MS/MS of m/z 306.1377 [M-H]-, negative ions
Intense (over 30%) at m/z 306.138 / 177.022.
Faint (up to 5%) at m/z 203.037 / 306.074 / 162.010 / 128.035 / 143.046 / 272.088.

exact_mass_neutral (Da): 307.1451
Formulas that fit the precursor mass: C16H22ClN3O (-0.5 ppm), C9H21F4N5S (-1.3 ppm), C14H18FN5O2 (+1.7 ppm), C12H23FN3O3P (-3.7 ppm), C9H19ClFN9 (+4.5 ppm); 11 CHNOPSFCl formulas within 5 ppm
Which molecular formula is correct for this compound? C16H22ClN3O
Interpreted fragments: 203.037 C11H8ClN2-; 177.022 C9H6ClN2-
State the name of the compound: Cletoquine
Molecular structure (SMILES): CC(CCCNCCO)Nc1ccnc2cc(Cl)ccc12
Which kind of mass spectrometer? Orbitrap ID-X
Which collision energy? merged NCE 20/45/60
